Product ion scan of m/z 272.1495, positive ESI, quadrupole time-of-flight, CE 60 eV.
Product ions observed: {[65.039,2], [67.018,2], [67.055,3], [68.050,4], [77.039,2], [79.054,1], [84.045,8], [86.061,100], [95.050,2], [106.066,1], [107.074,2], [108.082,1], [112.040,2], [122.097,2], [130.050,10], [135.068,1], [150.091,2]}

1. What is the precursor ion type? [M+H]+
2. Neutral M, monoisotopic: 271.1420
3. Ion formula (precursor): C13H22NO5+
4. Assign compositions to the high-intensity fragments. 130.050 C5H8NO3+; 86.061 C4H8NO+; 84.045 C4H6NO+; 68.050 C4H6N+
5. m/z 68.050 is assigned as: C4H6N+
6. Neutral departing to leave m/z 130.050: C8H14O2
7. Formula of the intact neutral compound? C13H21NO5
8. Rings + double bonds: 4
9. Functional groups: carboxylic acid; amide; methoxy; morpholine
10. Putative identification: 2-{4-[2-(1-methoxycyclobutyl)acetyl]morpholin-3-yl}acetic acid
11. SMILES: COC1(CC(=O)N2CCOCC2CC(=O)O)CCC1
